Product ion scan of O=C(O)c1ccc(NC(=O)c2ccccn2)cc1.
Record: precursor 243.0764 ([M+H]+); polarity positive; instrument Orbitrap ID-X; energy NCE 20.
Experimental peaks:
Major (>30%): 120.0442	124.0391	225.0659. Moderate (5-30%): 96.0442	243.0763.
